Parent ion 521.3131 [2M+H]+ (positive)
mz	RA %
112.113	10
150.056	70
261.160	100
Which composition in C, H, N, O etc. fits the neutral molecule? C15H20N2O2. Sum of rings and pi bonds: 7. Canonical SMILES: Cc1cc(C)c(C(=O)N2CC3CCCC3C2)c(=O)[nH]1. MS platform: Bruker timsTOF Pro 2. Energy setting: stepped 20/40/60 eV. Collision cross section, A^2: 282.9.
